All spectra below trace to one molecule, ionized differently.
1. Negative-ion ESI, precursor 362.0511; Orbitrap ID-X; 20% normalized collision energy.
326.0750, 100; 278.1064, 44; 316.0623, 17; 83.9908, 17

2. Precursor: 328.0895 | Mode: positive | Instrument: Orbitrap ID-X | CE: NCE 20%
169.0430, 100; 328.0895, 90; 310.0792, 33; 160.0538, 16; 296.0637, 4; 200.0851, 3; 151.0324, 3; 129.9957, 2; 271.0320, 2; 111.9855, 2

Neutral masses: 327.0817 from 362.0511 as [M+Cl]-; 327.0822 from 328.0895 as [M+H]+.
{"formula": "C12H17N5O2S2", "fragments": "from the [M+H]+ precursor, 310.0792 C12H16N5OS2+, 296.0637 C11H14N5OS2+, 169.0430 C7H9N2OS+, 160.0538 C5H10N3OS+", "smiles": "COCCc1nsc(NC(C)CNC(=O)c2ccsn2)n1"}
